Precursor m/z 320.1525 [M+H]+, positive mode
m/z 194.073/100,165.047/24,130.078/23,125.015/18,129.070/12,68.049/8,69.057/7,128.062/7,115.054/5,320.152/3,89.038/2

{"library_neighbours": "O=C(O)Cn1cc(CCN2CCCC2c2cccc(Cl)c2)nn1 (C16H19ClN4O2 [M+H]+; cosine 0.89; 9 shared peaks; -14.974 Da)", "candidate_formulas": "C17H22ClN3O (+0.3 ppm), C16H22N3O2P (+0.8 ppm), C13H23FN3O3P (-2.8 ppm), C11H23F2NO7 (+3.0 ppm); 16 CHNOPSFCl formulas within 5 ppm", "formula": "C17H22ClN3O", "fragments": "194.073 C11H13ClN+, 165.047 C10H10Cl+, 130.078 C10H10+", "smiles": "c1(C(C)(C)C)nnc(CN2CCCC2c2ccccc2Cl)o1", "instrument": "Orbitrap ID-X, MSn scans merged into one pseudo-MS2", "collision_energy": "merged NCE 20/30/40/60"}
